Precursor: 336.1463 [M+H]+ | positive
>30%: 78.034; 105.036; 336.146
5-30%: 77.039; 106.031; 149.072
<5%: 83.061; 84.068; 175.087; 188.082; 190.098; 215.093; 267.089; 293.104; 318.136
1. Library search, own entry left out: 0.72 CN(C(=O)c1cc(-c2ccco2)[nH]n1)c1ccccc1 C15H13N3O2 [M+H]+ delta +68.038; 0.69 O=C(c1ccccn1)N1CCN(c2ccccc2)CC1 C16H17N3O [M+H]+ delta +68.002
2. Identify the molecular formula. C18H17N5O2
3. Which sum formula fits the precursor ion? C18H18N5O2+
4. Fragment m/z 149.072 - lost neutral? C10H9N3O
5. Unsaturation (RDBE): 13
6. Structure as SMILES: O=C(c1ccccn1)N1CCN(c2noc(-c3ccccc3)n2)CC1
7. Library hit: 1-(5-phenyl-1,2,4-oxadiazol-3-yl)-4-(pyridine-2-carbonyl)piperazine
8. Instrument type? Bruker timsTOF Pro 2
9. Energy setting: stepped 20/40/60 eV
10. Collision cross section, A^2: 175.2
